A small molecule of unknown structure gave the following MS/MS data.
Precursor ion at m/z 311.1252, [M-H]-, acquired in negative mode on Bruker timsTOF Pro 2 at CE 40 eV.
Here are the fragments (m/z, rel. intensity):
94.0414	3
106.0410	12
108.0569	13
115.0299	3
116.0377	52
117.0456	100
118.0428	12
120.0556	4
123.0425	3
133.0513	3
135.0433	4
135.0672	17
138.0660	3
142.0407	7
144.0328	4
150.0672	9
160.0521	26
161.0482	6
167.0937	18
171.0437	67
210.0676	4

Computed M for [M-H]-: 311.1252 + 1.0073 = 312.1325
Taking C15H16N6O2 from the 40 candidates at 10 ppm (-3.2 ppm error, RDBE 11).
Interpretation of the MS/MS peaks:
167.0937 C7H11N4O-, loss of C8H4N2O
160.0521 C8H6N3O-, loss of C7H9N3O
150.0672 C7H8N3O-, loss of C8H7N3O
142.0407 C8H4N3-, loss of C7H11N3O2
135.0672 C6H7N4-, loss of C9H8N2O2
117.0456 C7H5N2-, loss of C8H10N4O2
116.0377 C7H4N2-, loss of C8H11N4O2
108.0569 C5H6N3-, loss of C10H9N3O2
106.0410 C5H4N3-, loss of C10H11N3O2
Each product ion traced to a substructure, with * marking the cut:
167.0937 *N1CC(OC)CC1c1ncn[nH]1
160.0521 *N(*)C(=O)c1ccc2cc[nH]c2n1
150.0672 *CC(CC(*)c1ncn[nH]1)OC
135.0672 *C1CC(c2ncn[nH]2)N(*)C1
The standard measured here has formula C15H16N6O2 and structure COC1CC(c2ncn[nH]2)N(C(=O)c2ccc3cc[nH]c3n2)C1.
Some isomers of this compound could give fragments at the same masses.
